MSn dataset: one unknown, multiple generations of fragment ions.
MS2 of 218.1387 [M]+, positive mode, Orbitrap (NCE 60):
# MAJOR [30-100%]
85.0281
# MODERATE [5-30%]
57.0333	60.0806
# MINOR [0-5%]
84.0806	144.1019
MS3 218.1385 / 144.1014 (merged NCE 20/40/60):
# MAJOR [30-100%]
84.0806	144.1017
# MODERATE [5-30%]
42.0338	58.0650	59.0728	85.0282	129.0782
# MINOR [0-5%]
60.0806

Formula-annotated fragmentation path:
C10H20NO4+, minus C3H6O2 gives C7H14NO2+
Formula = C10H20NO4+
Np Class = Fatty acids; Fatty esters; Fatty acyl carnitines
Name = Propionyl-L-Carnitine
Smiles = CCC(=O)OC(CC(=O)O)C[N+](C)(C)C
Reported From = Homo sapiens
